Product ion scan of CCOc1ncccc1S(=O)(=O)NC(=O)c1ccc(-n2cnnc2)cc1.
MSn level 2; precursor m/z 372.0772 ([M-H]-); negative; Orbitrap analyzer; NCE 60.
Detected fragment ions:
strong (>30%): 41.9981 [CNO-] 81.0214 94.0292 [C5H4NO-] 109.0164 110.0242 117.0453
medium (5-30%): 68.0248 [C2H2N3-] 129.9958
